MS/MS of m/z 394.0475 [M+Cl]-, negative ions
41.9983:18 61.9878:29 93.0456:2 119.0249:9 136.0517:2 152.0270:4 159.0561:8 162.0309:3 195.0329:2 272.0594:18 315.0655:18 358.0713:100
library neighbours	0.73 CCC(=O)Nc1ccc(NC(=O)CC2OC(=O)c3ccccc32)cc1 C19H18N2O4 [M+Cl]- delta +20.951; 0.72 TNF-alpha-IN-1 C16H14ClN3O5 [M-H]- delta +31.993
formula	C16H14ClN5O3
fragments	358.0713 C16H13ClN5O3-, 315.0655 C15H12ClN4O2-, 272.0594 C14H11ClN3O-, 119.0249 C6H3N2O-, 41.9983 CNO-
smiles	c1cc(NC(=O)c2ccc(Cl)c(N3CCNC3=O)c2)cnc1C(N)=O
instrument	Orbitrap ID-X, MSn scans merged into one pseudo-MS2
collision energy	stepped or merged NCE 15/20/40/60
